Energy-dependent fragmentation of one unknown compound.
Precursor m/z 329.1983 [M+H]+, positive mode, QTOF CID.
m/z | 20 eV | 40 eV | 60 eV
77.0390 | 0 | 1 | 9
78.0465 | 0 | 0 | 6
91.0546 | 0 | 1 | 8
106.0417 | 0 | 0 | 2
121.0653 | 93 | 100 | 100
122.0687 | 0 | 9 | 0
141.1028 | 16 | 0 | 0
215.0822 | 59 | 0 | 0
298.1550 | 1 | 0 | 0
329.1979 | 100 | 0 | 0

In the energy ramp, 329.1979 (C18H25N4O2+) starts as the base peak and 121.0653 (C8H9O+) ends as it.
- Assigned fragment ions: 215.0822 C12H11N2O2+; 141.1028 C7H13N2O+; 121.0653 C8H9O+
- Formula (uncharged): C18H24N4O2
- Annotated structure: CNCC1CCN(C(=O)c2cnn(Cc3ccc(OC)cc3)c2)C1
